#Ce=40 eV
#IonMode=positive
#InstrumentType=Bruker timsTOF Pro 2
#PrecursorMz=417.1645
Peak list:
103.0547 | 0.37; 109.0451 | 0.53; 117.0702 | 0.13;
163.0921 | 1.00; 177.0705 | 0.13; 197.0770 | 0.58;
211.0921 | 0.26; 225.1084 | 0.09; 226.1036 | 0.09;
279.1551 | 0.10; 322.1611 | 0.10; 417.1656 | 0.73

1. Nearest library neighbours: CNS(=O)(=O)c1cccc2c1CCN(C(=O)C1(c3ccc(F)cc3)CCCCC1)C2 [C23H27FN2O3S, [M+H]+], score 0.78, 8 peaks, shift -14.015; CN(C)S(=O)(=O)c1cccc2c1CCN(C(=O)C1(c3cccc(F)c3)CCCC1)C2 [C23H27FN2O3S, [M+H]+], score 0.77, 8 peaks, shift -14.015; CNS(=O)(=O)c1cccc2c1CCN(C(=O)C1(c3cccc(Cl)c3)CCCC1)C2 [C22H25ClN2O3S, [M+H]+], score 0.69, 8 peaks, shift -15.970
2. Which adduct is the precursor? [M+H]+
3. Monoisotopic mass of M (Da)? 416.1570
4. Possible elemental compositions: C22H25FN2O3S (+0.6 ppm), C17H28N4O4S2 (+4.9 ppm), C14H24ClF3N6O3 (+5.2 ppm), C15H25F4N4O3P (-6.8 ppm), C13H26ClF5N4O3 (-9.9 ppm); 169 CHNOPSFCl formulas within 10 ppm
5. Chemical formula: C22H25FN2O3S
6. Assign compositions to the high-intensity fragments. 177.0705 C11H10FO+; 163.0921 C11H12F+; 117.0702 C9H9+; 109.0451 C7H6F+; 103.0547 C8H7+
7. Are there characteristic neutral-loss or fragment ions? 109.0451 = fluorobenzyl
8. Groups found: amide; sulfonamide; benzene ring; aryl fluoride
9. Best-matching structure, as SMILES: CNS(=O)(=O)c1cccc2c1CCN(C(=O)C1(c3ccccc3F)CCCC1)C2
